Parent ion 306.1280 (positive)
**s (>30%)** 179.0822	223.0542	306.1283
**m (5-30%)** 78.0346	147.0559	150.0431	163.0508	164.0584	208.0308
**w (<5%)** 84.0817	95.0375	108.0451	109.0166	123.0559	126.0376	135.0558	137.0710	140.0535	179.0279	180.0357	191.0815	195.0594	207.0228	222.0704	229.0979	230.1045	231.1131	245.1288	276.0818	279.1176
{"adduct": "[M+H]+", "neutral_mass": "305.1198", "candidate_formulas": "C7H21ClFN7OS (+2.1 ppm), C15H19N3O2S (+3.0 ppm), C7H15F4N7O2 (-5.3 ppm); 41 CHNOPSFCl formulas within 10 ppm", "formula": "C15H19N3O2S", "precursor_ion": "C15H20N3O2S+", "fragments": "179.0279 C8H7N2OS+, 164.0584 C8H8N2O2+, 163.0508 C8H7N2O2+, 150.0431 C7H6N2O2+, 147.0559 C8H7N2O+, 135.0558 C7H7N2O+, 108.0451 C6H6NO+, 78.0346 C5H4N+", "smiles": "COc1cccnc1N(C)C(=O)c1scnc1C(C)(C)C", "instrument": "Bruker timsTOF Pro 2", "collision_energy": "20/40/60 eV combined", "ccs": "166.9"}
